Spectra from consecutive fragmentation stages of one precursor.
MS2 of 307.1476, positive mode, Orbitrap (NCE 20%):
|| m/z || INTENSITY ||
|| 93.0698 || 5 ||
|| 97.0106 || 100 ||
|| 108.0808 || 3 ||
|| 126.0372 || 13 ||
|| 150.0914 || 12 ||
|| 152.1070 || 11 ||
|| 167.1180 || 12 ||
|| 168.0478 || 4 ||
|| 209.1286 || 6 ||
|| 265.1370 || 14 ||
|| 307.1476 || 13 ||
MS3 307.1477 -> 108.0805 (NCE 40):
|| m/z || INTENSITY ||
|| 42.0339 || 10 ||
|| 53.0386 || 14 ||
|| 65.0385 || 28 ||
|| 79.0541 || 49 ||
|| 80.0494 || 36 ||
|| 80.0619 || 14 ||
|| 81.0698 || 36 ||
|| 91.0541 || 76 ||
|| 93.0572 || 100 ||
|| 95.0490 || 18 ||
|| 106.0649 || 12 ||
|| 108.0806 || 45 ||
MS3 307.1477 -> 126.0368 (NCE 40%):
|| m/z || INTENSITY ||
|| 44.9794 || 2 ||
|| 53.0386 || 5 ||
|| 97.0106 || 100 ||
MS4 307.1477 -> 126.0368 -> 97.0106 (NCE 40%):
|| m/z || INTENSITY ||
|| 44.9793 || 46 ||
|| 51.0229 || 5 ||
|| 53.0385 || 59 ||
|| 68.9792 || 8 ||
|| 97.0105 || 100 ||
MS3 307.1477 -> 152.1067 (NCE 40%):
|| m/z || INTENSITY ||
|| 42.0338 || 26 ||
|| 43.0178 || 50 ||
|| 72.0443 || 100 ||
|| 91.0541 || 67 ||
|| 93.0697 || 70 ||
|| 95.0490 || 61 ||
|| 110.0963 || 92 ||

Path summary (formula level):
C16H23N2O2S+ -(C9H13NO2S)-> C7H10N+
C16H23N2O2S+ -(C10H15NO2)-> C6H8NS+ -(CH3N)-> C5H5S+
C16H23N2O2S+ -(C7H9NOS)-> C9H14NO+
1. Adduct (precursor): [M+H]+
2. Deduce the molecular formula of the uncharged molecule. C16H22N2O2S
3. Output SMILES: CC(=O)N1CCC2(CC1)CC2N(Cc1ccsc1)C(C)=O
